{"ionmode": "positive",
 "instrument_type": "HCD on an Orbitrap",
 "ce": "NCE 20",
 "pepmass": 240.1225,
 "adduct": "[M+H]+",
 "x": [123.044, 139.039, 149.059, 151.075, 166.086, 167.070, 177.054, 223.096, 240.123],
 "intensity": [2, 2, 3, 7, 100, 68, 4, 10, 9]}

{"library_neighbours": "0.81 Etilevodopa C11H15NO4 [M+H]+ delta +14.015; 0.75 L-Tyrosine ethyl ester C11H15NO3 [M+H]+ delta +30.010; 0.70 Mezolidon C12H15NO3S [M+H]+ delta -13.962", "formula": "C12H17NO4", "smiles": "CCOC(=O)C(C)(N)Cc1ccc(O)c(O)c1", "name": "Methyldopate"}
